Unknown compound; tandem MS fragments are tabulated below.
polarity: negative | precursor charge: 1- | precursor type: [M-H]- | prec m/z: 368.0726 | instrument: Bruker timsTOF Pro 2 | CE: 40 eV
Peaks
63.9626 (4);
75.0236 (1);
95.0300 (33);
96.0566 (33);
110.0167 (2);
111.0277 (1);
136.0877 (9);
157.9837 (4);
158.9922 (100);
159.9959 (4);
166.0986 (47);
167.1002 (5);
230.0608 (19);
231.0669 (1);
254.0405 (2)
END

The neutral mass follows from [M-H]- as 368.0726 + 1.0073 = 369.0799 Da.
Elemental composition C15H16FN3O5S (+1.1 ppm, RDBE 9), picked from 133 formulas within 10 ppm.
Breaking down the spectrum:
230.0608 C8H12N3O3S-, loss of C7H3FO2
166.0986 C8H12N3O-, loss of C7H3FO4S
158.9922 C6H4FO2S-, loss of C9H11N3O3
136.0877 C7H10N3-, loss of C8H5FO5S
96.0566 C4H6N3-, loss of C11H9FO5S
95.0300 C6H4F-, loss of C9H11N3O5S
63.9626 O2S-, loss of C15H15FN3O3
Assigned: 3-fluoro-5-{[5-methyl-1-(oxolan-3-yl)-1H-pyrazol-4-yl]sulfamoyl}benzoic acid / C15H16FN3O5S / Cc1c(NS(=O)(=O)c2cc(F)cc(C(=O)O)c2)cnn1C1CCOC1
